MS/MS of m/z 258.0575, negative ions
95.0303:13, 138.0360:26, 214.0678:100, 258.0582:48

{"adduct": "[M-H]-", "candidate_formulas": "C14H10FNO3 (+1.2 ppm), C7H10FN7OS (-1.5 ppm), C9H13F4NOS (-2.4 ppm), C6H14FN3O5S (+3.7 ppm), C14H13NO2S (-7.4 ppm); 29 CHNOPSFCl formulas within 10 ppm", "formula": "C14H10FNO3", "name": "3-(4-fluorobenzamido)benzoic acid", "smiles": "O=C(O)c1cccc(NC(=O)c2ccc(F)cc2)c1", "instrument": "Bruker timsTOF Pro 2", "collision_energy": "stepped 20/40/60 eV", "ccs": "155.2"}
